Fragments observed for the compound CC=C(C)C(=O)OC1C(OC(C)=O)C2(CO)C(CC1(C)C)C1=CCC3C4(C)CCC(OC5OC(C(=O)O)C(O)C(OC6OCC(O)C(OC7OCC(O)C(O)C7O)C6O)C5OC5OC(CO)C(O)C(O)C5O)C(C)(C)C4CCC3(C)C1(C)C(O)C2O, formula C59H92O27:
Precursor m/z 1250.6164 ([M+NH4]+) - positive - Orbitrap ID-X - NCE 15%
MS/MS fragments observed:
MZ | 553.389 | 535.381 | 453.338 | 435.327 | 321.083 | 295.103
I | 100 | 43 | 61 | 64 | 60 | 58
ion | C35H53O5+ | - | - | - | C12H17O10+ | C11H19O9+
